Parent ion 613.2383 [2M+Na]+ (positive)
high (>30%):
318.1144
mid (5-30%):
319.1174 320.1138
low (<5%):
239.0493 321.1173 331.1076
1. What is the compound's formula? C15H21NO3S
2. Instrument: Bruker timsTOF Pro 2
3. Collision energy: 40 eV
4. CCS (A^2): 234.3
